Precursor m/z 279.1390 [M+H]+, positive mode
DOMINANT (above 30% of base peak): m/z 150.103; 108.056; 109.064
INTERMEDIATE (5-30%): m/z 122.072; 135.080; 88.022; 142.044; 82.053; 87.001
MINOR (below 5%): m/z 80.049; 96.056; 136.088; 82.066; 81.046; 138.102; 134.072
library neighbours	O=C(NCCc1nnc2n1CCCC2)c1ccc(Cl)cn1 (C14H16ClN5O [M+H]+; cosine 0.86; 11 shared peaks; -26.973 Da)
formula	C12H18N6S
precursor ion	C12H19N6S+
fragments	150.103 C8H12N3+; 142.044 C5H8N3S+; 135.080 C7H9N3+; 122.072 C6H8N3+; 109.064 C5H7N3+; 108.056 C5H6N3+; 87.001 C2H3N2S+
smiles	CCc1nsc(NCCc2nnc3n2CCCC3)n1
instrument	Bruker timsTOF Pro 2
collision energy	60 eV
ccs	164.9
